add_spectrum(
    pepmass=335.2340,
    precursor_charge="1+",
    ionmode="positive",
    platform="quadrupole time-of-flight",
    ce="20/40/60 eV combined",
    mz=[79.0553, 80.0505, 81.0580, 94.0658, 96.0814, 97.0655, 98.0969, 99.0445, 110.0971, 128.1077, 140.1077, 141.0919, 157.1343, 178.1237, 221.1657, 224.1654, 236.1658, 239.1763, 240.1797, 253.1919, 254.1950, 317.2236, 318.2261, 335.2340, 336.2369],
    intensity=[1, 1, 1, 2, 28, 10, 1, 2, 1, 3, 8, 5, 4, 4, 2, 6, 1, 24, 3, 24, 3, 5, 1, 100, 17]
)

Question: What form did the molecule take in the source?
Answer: [M+H]+
Question: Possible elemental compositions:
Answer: C18H35ClO3 (-2.2 ppm), C19H30N2O3 (+3.2 ppm), C17H27FN6 (-4.2 ppm), C19H33ClF2 (+8.5 ppm), C24H30O (-8.8 ppm); 16 CHNOPSFCl formulas within 10 ppm
Question: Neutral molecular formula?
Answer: C19H30N2O3
Question: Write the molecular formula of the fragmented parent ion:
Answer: C19H31N2O3+
Question: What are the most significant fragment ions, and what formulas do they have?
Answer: 253.1919 C14H25N2O2+; 239.1763 C13H23N2O2+; 96.0814 C6H10N+
Question: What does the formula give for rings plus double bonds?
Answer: 6
Question: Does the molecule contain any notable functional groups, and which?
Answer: amide; piperidine; morpholine
Question: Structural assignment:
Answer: C1CC2(CCN1C(=O)CCC=C)CN(C(=O)C1CC1CC)CCO2
